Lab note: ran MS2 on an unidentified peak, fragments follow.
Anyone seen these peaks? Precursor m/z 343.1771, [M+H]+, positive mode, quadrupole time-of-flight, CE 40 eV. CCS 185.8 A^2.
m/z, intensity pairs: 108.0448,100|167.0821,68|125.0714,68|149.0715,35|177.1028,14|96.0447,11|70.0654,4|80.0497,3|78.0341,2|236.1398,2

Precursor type [M+H]+; M(neutral) = 343.1771 - 1.0073 = 342.1698 Da.
Tolerance 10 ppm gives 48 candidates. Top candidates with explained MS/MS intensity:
C15H23FN4O4 -1.5 ppm, 100%
C18H22N4O3 +1.8 ppm, 100%
C12H23N8O2P +4.9 ppm, 100%
C11H19FN10O2 +6.4 ppm, 100%
Parsimony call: C18H22N4O3 (+1.8 ppm, RDBE 10) beats C15H23FN4O4, which covers the fragments equally but needs more heteroatom kinds.
Taking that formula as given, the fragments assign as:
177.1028 C10H13N2O+, loss of C8H10N2O2
167.0821 C8H11N2O2+, loss of C10H12N2O
149.0715 C8H9N2O+, loss of C10H14N2O2
125.0714 C6H9N2O+, loss of C12H14N2O2
108.0448 C6H6NO+, loss of C12H17N3O2
96.0447 C5H6NO+, loss of C13H17N3O2
70.0654 C4H8N+, loss of C14H15N3O3; pyrrolinium (proline/pyrrolidine immonium)
Proposed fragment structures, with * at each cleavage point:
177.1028 *C1CCN(C(=O)c2[nH]ccc2C)C1
167.0821 *Oc1ccnc(CNC(C)=O)c1
149.0715 *c1ccnc(CNC(C)=O)c1
108.0448 *C(=O)c1[nH]ccc1C
Everything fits N-[(4-{[1-(3-methyl-1H-pyrrole-2-carbonyl)pyrrolidin-3-yl]oxy}pyridin-2-yl)methyl]acetamide, C18H22N4O3, SMILES CC(=O)NCc1cc(OC2CCN(C(=O)c3[nH]ccc3C)C2)ccn1.
